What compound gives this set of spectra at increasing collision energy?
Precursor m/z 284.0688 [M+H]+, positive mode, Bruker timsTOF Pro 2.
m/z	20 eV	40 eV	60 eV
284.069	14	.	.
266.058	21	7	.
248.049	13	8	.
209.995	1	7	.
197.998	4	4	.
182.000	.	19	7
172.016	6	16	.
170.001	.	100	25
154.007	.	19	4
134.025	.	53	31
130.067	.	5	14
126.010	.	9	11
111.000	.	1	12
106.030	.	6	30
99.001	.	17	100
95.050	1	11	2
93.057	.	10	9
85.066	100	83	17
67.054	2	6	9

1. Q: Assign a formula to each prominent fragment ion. 266.058 C13H13ClNO3+; 248.049 C13H11ClNO2+; 182.000 C8H5ClNO2+; 172.016 C7H7ClNO2+; 170.001 C7H5ClNO2+; 154.007 C7H5ClNO+; 134.025 C7H4NO2+; 126.010 C6H5ClN+
2. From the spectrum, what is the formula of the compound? C13H14ClNO4
3. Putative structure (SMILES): CC1CCC(C(=O)Nc2ccc(Cl)c(C(=O)O)c2)O1
4. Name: 2-chloro-5-(5-methyloxolane-2-amido)benzoic acid
